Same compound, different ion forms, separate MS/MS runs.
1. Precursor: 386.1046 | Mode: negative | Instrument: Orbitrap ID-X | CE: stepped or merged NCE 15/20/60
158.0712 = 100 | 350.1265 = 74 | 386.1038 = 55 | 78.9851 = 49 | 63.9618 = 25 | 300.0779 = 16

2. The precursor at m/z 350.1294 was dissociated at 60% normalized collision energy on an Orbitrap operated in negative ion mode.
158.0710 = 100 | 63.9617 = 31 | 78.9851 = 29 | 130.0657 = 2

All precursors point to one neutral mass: 351.1352 from 386.1046 as [M+Cl]-; 351.1367 from 350.1294 as [M-H]-.
1. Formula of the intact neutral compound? C15H21N5O3S
2. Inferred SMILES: Cc1cc(-c2ccncc2)nn1CCNC(=O)CN(C)S(C)(=O)=O
